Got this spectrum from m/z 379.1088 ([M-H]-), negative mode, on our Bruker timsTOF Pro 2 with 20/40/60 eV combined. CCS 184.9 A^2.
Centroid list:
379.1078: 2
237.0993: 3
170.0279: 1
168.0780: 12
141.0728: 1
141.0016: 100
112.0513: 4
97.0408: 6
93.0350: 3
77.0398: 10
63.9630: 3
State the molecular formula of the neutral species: C16H20N4O5S
Annotated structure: Cc1cc(NC(=O)CN(C)C(=O)CN(C)S(=O)(=O)c2ccccc2)no1
What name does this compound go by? N-(5-methyl-1,2-oxazol-3-yl)-2-[N-methyl-2-(N-methylbenzenesulfonamido)acetamido]acetamide
